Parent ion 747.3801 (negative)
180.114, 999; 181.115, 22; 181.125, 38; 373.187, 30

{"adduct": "[2M-H]-", "formula": "C17H25F3N4O2", "fragments": "180.114 C9H14N3O-", "rdbe": "6", "smiles": "C1(C(F)(F)F)CCC(NC(=O)NCc2c(CC)c(CC)n[nH]c2=O)CC1", "instrument": "Bruker timsTOF Pro 2", "collision_energy": "60 eV", "ccs": "264.0"}
